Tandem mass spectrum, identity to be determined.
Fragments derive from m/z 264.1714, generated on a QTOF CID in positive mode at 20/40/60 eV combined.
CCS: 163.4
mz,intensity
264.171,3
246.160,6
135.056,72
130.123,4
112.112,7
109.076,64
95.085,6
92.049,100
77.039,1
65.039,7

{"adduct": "[M+H]+", "formula": "C14H21N3O2", "smiles": "O=C(NCc1ccccn1)NCC1(O)CCCCC1"}
